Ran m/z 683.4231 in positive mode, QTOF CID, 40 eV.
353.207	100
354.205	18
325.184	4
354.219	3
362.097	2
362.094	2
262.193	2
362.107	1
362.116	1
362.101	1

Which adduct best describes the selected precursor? [2M+Na]+. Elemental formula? C17H26N6O. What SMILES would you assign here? c1(C2OCCC2CN2CCC(Cn3ccnn3)CC2)ccnn1C.
